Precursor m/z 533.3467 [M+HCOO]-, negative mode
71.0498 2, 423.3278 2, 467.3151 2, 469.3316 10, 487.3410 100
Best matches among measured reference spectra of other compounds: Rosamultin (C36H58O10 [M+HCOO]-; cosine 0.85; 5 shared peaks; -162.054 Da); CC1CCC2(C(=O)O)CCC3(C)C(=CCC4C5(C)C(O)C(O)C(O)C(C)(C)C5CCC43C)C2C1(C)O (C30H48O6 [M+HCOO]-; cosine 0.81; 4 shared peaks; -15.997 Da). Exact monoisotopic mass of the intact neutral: 488.3502. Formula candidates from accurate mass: C21H47F3N6OS (+0.2 ppm), C28H47F3O3 (+1.6 ppm), C34H48S (+1.7 ppm), C24H46F2N6S (+2.5 ppm), C30H48O5 (-3.4 ppm); 27 CHNOPSFCl formulas within 5 ppm. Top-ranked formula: C30H48O5. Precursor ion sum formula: C31H49O7-. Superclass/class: Triterpenoids. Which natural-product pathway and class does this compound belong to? Terpenoids > Triterpenoids > Ursane and Taraxastane triterpenoids. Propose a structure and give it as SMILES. C1CC2(C)C(=CCC3C4(C)CC(O)C(O)C(C)(C)C4CCC32C)C2C1(C(=O)O)CCC(C)C2(C)O. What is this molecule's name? Tormentic acid. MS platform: Orbitrap ID-X, MSn scans merged into one pseudo-MS2. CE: stepped or merged NCE 15/20/40/60.
